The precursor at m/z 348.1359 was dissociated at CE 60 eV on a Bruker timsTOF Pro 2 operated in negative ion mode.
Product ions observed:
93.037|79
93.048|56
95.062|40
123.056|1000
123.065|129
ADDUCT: [M-H]-
FORMULA: C20H19N3O3
RDBE: 13
SMILES: O(c1ccccc1)c1cccc(CNC(=O)c2c(C)c(C)n[nH]c2=O)c1
NAME: 5,6-dimethyl-3-oxo-N-[(3-phenoxyphenyl)methyl]-2,3-dihydropyridazine-4-carboxamide
